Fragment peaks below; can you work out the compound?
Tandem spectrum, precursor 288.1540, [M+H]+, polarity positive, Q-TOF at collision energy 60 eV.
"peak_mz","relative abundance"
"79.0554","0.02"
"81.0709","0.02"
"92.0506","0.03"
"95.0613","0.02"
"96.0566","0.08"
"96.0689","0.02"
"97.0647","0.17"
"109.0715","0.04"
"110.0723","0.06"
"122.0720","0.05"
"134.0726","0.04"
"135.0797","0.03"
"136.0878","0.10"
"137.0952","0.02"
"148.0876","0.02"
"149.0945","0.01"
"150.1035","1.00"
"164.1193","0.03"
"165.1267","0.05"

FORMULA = C16H21N3S
SMILES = n1nc2n(c1CSc1ccc(C)cc1)CC(C)(C)CC2
